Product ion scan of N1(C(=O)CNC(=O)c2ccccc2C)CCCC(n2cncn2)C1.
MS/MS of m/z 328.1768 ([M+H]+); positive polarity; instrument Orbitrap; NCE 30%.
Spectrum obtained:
strong (>30%): 84.0805 [C5H10N+] 119.0490 [C8H7O+] 153.1135 [C7H13N4+]
medium (5-30%): 176.0709 [C10H10NO2+] 222.1245
